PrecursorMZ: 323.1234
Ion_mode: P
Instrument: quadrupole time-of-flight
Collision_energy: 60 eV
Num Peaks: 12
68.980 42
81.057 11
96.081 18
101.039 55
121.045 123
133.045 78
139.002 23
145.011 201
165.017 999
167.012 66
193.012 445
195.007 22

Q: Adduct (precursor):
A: [M+H]+
Q: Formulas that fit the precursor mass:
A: C21H16F2O (-2.5 ppm), C16H19FN2O2S (+3.1 ppm), C11H14N8O4 (+7.2 ppm), C18H20ClFO2 (+7.9 ppm); 61 CHNOPSFCl formulas within 10 ppm
Q: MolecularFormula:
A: C16H19FN2O2S
Q: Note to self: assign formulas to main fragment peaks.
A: 193.012 C10H6FOS+; 165.017 C9H6FS+; 145.011 C9H5S+
Q: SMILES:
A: Cc1c(C(=O)N2CCC(O)(CN)CC2)sc2cc(F)ccc12
Q: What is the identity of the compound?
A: 4-(aminomethyl)-1-(6-fluoro-3-methyl-1-benzothiophene-2-carbonyl)piperidin-4-ol
